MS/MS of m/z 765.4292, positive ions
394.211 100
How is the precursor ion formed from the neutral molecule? [2M+Na]+
Molecular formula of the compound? C21H29N3O3
Instrument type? Bruker timsTOF Pro 2
Which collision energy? 20/40/60 eV combined
CCS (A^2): 267.9
